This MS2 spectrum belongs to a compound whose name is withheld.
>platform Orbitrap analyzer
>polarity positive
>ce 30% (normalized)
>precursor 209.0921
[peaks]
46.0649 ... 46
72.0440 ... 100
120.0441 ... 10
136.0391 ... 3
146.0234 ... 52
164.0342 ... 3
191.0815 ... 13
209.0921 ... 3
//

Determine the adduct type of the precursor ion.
[M+H]+
Neutral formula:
C10H12N2O3
Putative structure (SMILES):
c1ccc(NC(=O)N(C)C)cc1C(=O)O
